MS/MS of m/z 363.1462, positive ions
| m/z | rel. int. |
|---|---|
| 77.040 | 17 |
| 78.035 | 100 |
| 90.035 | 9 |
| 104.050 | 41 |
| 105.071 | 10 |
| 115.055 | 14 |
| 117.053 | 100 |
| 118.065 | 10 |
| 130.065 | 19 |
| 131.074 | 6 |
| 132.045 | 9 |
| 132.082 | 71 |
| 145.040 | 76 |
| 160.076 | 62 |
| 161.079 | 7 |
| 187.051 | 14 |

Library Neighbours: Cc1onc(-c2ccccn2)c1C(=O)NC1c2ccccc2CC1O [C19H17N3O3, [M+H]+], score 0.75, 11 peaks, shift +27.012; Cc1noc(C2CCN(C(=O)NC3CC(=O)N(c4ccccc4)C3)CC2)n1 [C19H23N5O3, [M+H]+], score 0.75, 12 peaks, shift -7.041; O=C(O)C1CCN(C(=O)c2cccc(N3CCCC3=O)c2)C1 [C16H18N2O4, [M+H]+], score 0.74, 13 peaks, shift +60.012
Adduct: [M+H]+
Neutral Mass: 362.1379
Candidate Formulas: C11H27ClN4O5S (-0.4 ppm), C20H18N4O3 (+2.9 ppm), C15H16F2N8O (-7.2 ppm); 96 CHNOPSFCl formulas within 10 ppm
Formula: C20H18N4O3
Diagnostic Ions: 77.040 = phenyl
Groups: amide, lactam, benzene ring, pyridine
Smiles: Cc1onc(-c2ccccn2)c1C(=O)NC1CC(=O)N(c2ccccc2)C1
Instrument: Bruker timsTOF Pro 2
Collision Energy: 60 eV
Ccs: 188.7
